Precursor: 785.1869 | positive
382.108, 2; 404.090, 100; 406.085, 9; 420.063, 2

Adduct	[2M+Na]+
Neutral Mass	381.0995
Formula	C16H19N3O6S
Rdbe	9
Instrument	Bruker timsTOF Pro 2
Collision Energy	stepped 20/40/60 eV
Ccs	273.5
